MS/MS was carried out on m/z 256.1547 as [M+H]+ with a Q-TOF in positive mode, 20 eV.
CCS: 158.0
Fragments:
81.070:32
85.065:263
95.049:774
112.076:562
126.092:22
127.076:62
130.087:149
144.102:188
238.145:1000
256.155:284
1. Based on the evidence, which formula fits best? C13H21NO4
2. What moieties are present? carboxylic acid; amide
3. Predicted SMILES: C1CCCC(CC(=O)NC2CCCC2C(=O)O)O1
